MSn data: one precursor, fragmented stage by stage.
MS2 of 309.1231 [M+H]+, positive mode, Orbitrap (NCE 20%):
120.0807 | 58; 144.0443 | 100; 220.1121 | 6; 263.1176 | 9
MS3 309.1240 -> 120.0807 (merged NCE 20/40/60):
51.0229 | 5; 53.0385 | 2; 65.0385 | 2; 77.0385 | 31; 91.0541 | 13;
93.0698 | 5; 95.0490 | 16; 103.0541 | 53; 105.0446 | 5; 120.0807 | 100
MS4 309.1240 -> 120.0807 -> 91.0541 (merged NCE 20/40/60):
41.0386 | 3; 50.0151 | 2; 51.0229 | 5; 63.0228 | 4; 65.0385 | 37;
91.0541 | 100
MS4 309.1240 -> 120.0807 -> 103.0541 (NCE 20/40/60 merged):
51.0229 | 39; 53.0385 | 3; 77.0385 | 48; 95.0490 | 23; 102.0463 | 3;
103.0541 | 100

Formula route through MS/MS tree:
C18H17N2O3+ -(C10H7NO3)-> C8H10N+ -(CH3N)-> C7H7+
C18H17N2O3+ -(C10H7NO3)-> C8H10N+ -(H3N)-> C8H7+
{"formula": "C18H16N2O3", "smiles": "O=C(NC(Cc1ccccc1)C(=O)O)c1cc2ccccc2[nH]1"}
